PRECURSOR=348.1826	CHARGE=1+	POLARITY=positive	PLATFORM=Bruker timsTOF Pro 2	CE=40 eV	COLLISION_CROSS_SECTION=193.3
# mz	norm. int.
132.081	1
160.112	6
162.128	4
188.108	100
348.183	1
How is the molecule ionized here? [M+H]+
Which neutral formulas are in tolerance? C20H21N5O (+2.1 ppm), C12H25N7O3S (+3.9 ppm), C18H31Cl2NO (-8.5 ppm); 40 CHNOPSFCl formulas within 10 ppm
What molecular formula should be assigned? C20H21N5O
Which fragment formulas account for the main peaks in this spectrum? 188.108 C12H14NO+; 162.128 C11H16N+; 160.112 C11H14N+
Total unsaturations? 13
List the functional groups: amide; aniline nitrogen; benzene ring; piperidine
Tentative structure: O=C(Nc1ccc(-c2nnc[nH]2)cc1)c1ccc(N2CCCCC2)cc1
Annotated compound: 4-(piperidin-1-yl)-N-[4-(4H-1,2,4-triazol-3-yl)phenyl]benzamide
